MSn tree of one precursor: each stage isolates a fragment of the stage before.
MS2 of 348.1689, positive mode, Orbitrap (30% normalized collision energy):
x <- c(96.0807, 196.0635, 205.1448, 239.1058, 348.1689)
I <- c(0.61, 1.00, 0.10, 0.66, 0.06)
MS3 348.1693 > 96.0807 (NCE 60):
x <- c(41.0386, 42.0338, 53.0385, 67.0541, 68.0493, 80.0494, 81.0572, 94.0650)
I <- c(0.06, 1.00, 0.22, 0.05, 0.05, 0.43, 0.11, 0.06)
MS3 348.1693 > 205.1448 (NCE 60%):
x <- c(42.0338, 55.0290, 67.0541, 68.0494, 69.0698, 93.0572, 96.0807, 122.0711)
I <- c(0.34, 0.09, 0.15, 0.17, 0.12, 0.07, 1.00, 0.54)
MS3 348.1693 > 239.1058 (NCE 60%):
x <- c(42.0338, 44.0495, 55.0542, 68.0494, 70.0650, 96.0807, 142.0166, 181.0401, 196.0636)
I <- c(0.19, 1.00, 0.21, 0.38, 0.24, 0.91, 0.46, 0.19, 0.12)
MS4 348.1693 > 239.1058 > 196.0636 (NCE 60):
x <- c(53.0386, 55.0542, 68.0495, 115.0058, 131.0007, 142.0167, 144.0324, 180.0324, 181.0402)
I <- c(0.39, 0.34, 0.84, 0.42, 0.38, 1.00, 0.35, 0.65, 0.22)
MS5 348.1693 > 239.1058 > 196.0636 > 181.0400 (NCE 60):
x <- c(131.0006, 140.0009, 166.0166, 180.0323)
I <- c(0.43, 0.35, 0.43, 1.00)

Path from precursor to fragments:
C16H23ClN7+ -(C10H13ClN6)-> C6H10N+
C16H23ClN7+ -(C5H6ClN3)-> C11H17N4+
C16H23ClN7+ -(C5H7N3)-> C11H16ClN4+ -(C2H5N)-> C9H11ClN3+ -(CH3)-> C8H8ClN3+
ADDUCT: [M+H]+
FORMULA: C16H22ClN7
SMILES: CN(c1ncc(Cl)cn1)C1CCN(Cc2nnc3n2CCC3)CC1
